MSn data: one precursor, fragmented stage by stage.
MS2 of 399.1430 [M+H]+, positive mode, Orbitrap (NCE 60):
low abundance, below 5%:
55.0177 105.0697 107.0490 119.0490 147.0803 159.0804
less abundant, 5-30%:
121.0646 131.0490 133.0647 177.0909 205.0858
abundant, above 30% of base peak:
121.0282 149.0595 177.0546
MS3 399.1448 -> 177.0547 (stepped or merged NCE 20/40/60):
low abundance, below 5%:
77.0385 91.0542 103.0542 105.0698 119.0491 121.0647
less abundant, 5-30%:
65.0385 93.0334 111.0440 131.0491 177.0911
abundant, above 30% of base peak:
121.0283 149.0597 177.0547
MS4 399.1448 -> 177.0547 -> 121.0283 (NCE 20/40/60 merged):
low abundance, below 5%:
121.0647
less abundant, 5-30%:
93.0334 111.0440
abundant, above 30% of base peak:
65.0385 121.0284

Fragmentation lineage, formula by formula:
C22H23O7+ -(C12H14O4)-> C10H9O3+ -(C3H4O)-> C7H5O2+
{"formula": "C22H22O7", "smiles": "CCOc1ccc(C(=O)CCC(=O)OCC(=O)c2ccc3c(c2)OCCO3)cc1", "name": "2-(2,3-dihydro-1,4-benzodioxin-6-yl)-2-oxoethyl 4-(4-ethoxyphenyl)-4-oxobutanoate"}
